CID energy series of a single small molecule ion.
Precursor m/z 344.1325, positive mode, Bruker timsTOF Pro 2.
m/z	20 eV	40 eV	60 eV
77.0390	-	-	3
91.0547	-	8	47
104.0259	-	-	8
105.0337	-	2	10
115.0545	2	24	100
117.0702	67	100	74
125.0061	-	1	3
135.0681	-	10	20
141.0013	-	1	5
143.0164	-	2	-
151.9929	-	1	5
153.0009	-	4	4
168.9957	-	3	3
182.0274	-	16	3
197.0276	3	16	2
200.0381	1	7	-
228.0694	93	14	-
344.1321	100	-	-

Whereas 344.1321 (C19H22NO3S+) is the most intense fragment under gentle conditions, 115.0545 (C9H7+) prevails under harsh ones.
Q: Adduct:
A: [M+H]+
Q: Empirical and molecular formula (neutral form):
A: C19H21NO3S
Q: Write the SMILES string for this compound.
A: CCS(=O)(=O)c1cccc(C(=O)N(C)C2Cc3ccccc3C2)c1
Q: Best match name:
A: N-(2,3-dihydro-1H-inden-2-yl)-3-(ethanesulfonyl)-N-methylbenzamide
